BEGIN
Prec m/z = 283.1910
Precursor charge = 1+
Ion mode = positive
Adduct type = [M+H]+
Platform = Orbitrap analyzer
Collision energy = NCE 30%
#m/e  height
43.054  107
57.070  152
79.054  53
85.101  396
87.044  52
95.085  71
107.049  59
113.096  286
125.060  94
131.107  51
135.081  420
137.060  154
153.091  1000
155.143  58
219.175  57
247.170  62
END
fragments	153.091 C9H13O2+; 135.081 C9H11O+; 85.101 C6H13+
formula	C16H26O4
smiles	CCCCCCC(O)C1CCC2=C(O1)C(O)CCC2=O
name	Koninginin E
